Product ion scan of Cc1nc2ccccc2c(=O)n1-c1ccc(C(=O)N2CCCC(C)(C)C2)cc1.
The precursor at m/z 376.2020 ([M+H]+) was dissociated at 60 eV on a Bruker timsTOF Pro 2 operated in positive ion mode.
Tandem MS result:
257.166 (100), 188.144 (34, C13H18N+), 173.121 (11, C12H15N+), 376.203 (11, C23H26N3O2+), 201.115 (9, C13H15NO+), 236.095 (8, C15H12N2O+), 134.061 (7, C8H8NO+), 143.061 (6, C9H7N2+)
